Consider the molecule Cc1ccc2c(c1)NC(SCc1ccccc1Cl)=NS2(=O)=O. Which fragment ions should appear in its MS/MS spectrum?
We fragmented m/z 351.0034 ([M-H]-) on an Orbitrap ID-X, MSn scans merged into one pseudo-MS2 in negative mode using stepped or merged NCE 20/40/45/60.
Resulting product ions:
strong (>30%): 57.9755 [CNS-] 131.0613 [C8H7N2-] 162.0255 [C8H6N2S-] 225.9876 [C8H6N2O2S2-] 351.0025 [C15H12ClN2O2S2-]
medium (5-30%): 41.0144 [CHN2-] 118.0537 137.0066 [C7H5OS-] 161.0178 [C8H5N2S-] 180.0124 [C8H6NO2S-]
weak (<5%): 41.9983 45.9755 [NS-] 93.0346 130.0536 [C8H6N2-]
